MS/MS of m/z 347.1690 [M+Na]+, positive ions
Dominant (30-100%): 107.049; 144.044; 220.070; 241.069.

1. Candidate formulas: C15H24N4O4 (+0.1 ppm), C15H30ClFN2S (-1.4 ppm), C10H25ClN8O2 (+2.7 ppm), C9H25N8O3P (+3.3 ppm), C18H23F3N2 (-4.8 ppm); 13 CHNOPSFCl formulas within 5 ppm
2. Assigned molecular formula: C15H24N4O4
3. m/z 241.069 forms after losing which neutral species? C5H14O2
4. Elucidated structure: COC(=O)c1c(NC(=O)NCCCC(C)C)nc2n1CCOC2
5. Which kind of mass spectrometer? Orbitrap ID-X
6. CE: NCE 45%
